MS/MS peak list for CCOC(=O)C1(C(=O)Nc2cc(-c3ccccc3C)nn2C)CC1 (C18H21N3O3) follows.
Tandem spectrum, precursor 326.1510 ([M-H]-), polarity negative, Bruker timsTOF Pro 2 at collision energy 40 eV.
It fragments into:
{{"mz": 85.029, "int": 100} [C4H5O2-] {"mz": 186.103, "int": 64} [C11H12N3-] {"mz": 171.081, "int": 49} {"mz": 113.060, "int": 13} [C6H9O2-] {"mz": 254.129, "int": 11} [C15H16N3O-] {"mz": 84.022, "int": 5} {"mz": 197.073, "int": 5} [C12H9N2O-] {"mz": 113.022, "int": 4} {"mz": 184.017, "int": 4} {"mz": 184.091, "int": 4} {"mz": 98.036, "int": 4} {"mz": 236.118, "int": 4} [C15H14N3-] {"mz": 236.128, "int": 4} {"mz": 185.022, "int": 4}}
